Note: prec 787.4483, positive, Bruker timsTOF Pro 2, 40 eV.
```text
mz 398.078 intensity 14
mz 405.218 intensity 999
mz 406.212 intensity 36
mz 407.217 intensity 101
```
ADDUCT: [2M+Na]+
NEUTRAL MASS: 382.2290
FORMULA: C20H34N2O3S
FRAGMENTS: 405.218 C20H34N2NaO3S+
